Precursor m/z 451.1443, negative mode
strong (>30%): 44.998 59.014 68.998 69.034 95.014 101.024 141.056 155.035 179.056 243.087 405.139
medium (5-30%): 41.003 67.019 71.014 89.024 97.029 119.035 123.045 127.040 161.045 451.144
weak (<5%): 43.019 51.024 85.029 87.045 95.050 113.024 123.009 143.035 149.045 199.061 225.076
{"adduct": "[M+HCOO]-", "formula": "C17H26O11", "fragments": "243.087 C11H15O6-, 155.035 C7H7O4-, 101.024 C4H5O3-", "class": "Carbohydrates and carbohydrate conjugates", "smiles": "COC(=O)C1=COC(OC2OC(CO)C(O)C(O)C2O)C2C(C)OC(O)CC12", "name": "Morroniside", "reported_from": "Lonicera tatarica, Lonicera japonica, Cornus officinalis, Lonicera periclymenum and 4 more", "instrument": "Orbitrap ID-X, MSn scans merged into one pseudo-MS2", "collision_energy": "stepped or merged NCE 15/20/40/60"}
